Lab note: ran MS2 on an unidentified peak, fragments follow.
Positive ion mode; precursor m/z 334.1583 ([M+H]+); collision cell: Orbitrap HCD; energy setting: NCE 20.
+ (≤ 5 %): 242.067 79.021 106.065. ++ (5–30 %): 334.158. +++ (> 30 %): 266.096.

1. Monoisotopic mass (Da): 333.1511
2. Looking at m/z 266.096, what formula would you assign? C12H16N3O2S+
3. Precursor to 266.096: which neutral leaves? C5H8
4. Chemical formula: C17H23N3O2S
5. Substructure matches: thioether; pyridine; pyrimidine
6. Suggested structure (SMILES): CCCc1cnc2c(c1SC1CCCC1)c(=O)n(C)c(=O)n2C
